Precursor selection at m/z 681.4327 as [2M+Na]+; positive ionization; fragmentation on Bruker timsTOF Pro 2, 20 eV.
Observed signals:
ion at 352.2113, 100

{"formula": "C18H27N5O", "fragments": "352.2113 C18H27N5NaO+"}
